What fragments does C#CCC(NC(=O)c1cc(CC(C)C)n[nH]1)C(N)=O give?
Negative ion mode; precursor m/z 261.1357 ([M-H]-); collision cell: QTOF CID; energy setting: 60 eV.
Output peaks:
n	Product m/z	I (%)	annotation
1	64.006	8	C3N2-
2	65.015	71	C3HN2-
3	105.033	100
4	106.042	4	C5H4N3-
5	123.093	21	C7H11N2-
6	144.047	8
7	148.085	20
